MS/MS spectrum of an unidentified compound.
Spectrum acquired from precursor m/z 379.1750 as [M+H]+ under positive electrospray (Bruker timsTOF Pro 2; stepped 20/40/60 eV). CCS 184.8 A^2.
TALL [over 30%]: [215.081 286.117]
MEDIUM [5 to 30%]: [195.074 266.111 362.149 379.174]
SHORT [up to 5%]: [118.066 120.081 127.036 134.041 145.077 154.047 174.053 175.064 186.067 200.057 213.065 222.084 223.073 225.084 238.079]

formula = C19H21F3N4O
smiles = Cc1nc2c(c(C(F)(F)F)n1)CC(C(=O)NCCNc1ccccc1)CC2
